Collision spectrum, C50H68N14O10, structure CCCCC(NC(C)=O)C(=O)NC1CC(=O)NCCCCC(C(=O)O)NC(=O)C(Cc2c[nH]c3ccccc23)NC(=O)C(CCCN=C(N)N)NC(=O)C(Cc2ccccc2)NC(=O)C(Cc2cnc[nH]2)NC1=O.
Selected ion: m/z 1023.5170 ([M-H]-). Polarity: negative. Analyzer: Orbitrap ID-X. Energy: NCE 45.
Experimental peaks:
96.009 223
98.024 233
108.057 335
116.050 260 C8H6N-
129.103 151
136.052 257
145.098 459
153.078 999
163.087 183
171.114 232 C8H15N2O2-
181.098 262
225.088 632
242.115 577
260.141 152
265.109 424
282.136 485
283.120 301
300.146 815
318.156 374
526.243 434
